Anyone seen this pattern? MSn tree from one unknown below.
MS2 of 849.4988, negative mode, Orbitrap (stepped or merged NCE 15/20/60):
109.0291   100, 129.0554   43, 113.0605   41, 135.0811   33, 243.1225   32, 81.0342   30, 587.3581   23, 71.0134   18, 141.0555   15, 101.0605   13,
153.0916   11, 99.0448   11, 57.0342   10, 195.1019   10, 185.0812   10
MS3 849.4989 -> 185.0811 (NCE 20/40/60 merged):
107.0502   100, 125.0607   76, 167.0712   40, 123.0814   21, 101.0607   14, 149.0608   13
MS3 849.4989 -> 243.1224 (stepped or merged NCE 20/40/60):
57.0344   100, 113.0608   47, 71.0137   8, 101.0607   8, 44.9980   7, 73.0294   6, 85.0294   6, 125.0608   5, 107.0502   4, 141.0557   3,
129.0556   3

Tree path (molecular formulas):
C46H73O14- -(C37H60O10)-> C9H13O4-
{"adduct": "[M+HCOO]-", "formula": "C45H72O12", "class": "Macrolides and analogues", "smiles": "CC1C=CC(=O)OC2C(C)C(CCC(CC)C=CC=CCC(C)C(O)C(C)(O)C(=O)C(C)C(O)C(C)C(=O)C(C)C1O)OC1(OC(CC(C)O)C(C)CC1=O)C2C", "name": "Oligomycin B", "reported_from": "Streptomyces diastatochromogenes"}
